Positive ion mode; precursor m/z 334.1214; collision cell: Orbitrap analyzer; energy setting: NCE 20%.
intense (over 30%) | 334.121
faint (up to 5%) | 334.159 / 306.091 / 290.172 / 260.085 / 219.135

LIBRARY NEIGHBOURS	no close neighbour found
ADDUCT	[M+H]+
FORMULA	C16H19N3O3S
NAME	ethyl 4-(4-morpholinyl)-6,7-dihydro-5H-cyclopenta[4,5]thieno[2,3-d]pyrimidine-5-carboxylate
SMILES	CCOC(=O)C1CCc2sc3ncnc(N4CCOCC4)c3c21
